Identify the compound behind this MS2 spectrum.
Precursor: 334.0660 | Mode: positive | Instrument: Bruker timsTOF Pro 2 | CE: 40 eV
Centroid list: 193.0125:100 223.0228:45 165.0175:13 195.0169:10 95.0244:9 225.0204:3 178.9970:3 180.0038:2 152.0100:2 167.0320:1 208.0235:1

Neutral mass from [M+H]+: 334.0660 - 1.0073 = 333.0587 Da.
Mass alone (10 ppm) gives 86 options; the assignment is C15H12FN3O3S, error +1.2 ppm, RDBE 11.
Product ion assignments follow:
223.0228 C11H8FO2S+, loss of C4H5N3O
193.0125 C10H6FOS+, loss of C5H7N3O2
165.0175 C9H6FS+, loss of C6H7N3O3
95.0244 C4H3N2O+, loss of C11H10FNO2S
Substructure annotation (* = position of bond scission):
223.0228 *Cc1c(C(=O)OC)sc2cccc(F)c12
193.0125 *Cc1c(C(*)=O)sc2cccc(F)c12
165.0175 *Cc1c(*)sc2cccc(F)c12
95.0244 *C(=O)c1cnc[nH]1
Best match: methyl 4-fluoro-3-{[(1H-imidazol-5-yl)formamido]methyl}-1-benzothiophene-2-carboxylate (C15H12FN3O3S), SMILES COC(=O)c1sc2cccc(F)c2c1CNC(=O)c1cnc[nH]1
